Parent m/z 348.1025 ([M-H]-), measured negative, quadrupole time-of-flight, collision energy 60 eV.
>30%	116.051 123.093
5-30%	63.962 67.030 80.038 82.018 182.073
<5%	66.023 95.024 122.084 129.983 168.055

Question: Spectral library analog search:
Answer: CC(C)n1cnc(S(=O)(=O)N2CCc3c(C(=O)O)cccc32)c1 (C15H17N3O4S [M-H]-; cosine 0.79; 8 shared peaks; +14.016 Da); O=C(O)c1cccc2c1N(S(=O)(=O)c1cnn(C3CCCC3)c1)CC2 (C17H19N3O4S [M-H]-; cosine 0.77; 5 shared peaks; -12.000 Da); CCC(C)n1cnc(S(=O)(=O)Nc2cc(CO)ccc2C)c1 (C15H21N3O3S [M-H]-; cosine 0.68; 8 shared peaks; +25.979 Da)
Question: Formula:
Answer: C16H19N3O4S
Question: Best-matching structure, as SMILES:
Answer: CC(C)Cn1cnc(S(=O)(=O)N2CCc3cccc(C(=O)O)c32)c1
